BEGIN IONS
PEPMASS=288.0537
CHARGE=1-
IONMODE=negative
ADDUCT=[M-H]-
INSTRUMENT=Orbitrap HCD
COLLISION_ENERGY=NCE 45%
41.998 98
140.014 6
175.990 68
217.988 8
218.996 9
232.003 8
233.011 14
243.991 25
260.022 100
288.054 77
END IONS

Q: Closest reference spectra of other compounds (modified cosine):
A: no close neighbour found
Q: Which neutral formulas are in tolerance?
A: C12H8FN5O3 (-0.5 ppm), C7H9ClFN9O (+2.5 ppm), C14H12ClN3O2 (-2.9 ppm), C7H17ClFN5S2 (+4.1 ppm); 22 CHNOPSFCl formulas within 5 ppm
Q: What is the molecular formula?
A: C14H12ClN3O2
Q: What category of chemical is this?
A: Organoheterocyclic compounds > Benzofurans
Q: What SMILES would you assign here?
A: O=c1nc(C2CCCN2)[nH]c2c1oc1ccc(Cl)cc12
Q: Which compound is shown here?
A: 8-chloro-2-[(2S)-pyrrolidin-2-yl]-[1]benzofuro[3,2-d]pyrimidin-4-ol
